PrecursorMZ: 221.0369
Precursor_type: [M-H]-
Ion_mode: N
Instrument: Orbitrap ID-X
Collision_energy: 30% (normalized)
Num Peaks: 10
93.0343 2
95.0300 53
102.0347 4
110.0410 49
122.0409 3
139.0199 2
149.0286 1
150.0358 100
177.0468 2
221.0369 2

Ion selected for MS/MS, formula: C10H6FN2O3-
What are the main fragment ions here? 95.0300 C6H4F-
Give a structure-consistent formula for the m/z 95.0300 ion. C6H4F-
Give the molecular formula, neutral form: C10H7FN2O3
IHD? 8
SMILES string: O=C(O)c1nn(-c2cccc(F)c2)cc1O
Name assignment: 1-(3-fluorophenyl)-4-hydroxy-1H-pyrazole-3-carboxylic acid
